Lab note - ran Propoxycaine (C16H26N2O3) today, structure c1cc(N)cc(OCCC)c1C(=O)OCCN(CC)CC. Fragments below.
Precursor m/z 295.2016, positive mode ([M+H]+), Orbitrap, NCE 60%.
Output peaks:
44.0496=0.167; 72.0808=0.308; 80.0495=0.081;
100.1121=0.872; 108.0445=0.044; 109.0522=0.022;
122.0601=0.047; 136.0394=1.000; 150.0915=0.062;
178.0866=0.031
